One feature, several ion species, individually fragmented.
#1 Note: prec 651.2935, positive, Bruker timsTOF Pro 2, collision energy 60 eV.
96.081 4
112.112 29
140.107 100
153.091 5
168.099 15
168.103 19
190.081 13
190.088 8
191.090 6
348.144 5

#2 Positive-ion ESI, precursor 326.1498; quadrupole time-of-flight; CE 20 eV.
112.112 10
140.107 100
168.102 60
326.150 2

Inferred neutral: 325.1431 from 651.2935 as [2M+H]+; 325.1425 from 326.1498 as [M+H]+
1. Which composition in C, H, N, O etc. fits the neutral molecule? C18H19N3O3
2. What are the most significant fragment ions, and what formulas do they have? from the [2M+H]+ precursor, 140.107 C8H14NO+, 112.112 C7H14N+, 96.081 C6H10N+
3. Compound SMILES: O=C1CCCCCCN1Cc1nc(-c2cc3ccccc3o2)no1
